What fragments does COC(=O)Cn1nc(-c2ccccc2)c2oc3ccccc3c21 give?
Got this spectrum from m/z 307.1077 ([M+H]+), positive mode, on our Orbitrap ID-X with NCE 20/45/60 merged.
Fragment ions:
>30%: 247.0864 [C16H11N2O+], 307.1077 [C18H15N2O3+]
5-30%: 104.0494, 116.0494, 144.0443, 148.0517, 169.0396 [C10H5N2O+], 191.0854, 220.0757
<5%: 91.0541, 95.0491, 105.0446, 118.0650, 133.0284, 165.0699, 176.0705, 187.0502 [C10H7N2O2+], 219.0914 [C15H11N2+], 246.0788 [C16H10N2O+]
